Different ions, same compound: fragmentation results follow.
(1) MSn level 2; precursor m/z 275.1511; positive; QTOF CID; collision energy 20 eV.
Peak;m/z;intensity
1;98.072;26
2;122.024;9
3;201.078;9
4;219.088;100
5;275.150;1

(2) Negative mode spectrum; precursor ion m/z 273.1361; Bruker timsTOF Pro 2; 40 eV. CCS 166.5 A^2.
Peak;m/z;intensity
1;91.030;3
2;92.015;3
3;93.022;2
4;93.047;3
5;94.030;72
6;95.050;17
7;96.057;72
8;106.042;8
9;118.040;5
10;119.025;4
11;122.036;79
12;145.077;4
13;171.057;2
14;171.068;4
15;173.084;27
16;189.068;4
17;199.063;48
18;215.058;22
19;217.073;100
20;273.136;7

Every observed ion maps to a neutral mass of 274.1438 from 275.1511 as [M+H]+; 274.1434 from 273.1361 as [M-H]-.
Question: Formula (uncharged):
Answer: C14H18N4O2
Question: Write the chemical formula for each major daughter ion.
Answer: from the [M+H]+ precursor, 219.088 C10H11N4O2+, 201.078 C10H9N4O+, 122.024 C6H4NO2+, 98.072 C4H8N3+
Question: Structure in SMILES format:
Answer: Cc1cc(NC(=O)c2cccnc2O)n(C(C)(C)C)n1
